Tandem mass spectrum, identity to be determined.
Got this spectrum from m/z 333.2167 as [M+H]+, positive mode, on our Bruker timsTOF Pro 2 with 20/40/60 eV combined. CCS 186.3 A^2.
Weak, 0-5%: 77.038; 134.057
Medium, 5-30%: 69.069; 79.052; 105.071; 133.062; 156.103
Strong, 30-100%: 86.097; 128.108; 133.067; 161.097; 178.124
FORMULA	C19H28N2O3
SMILES	CCOc1ccc(C2CC2NC(=O)C(NC(C)=O)C(C)(C)C)cc1
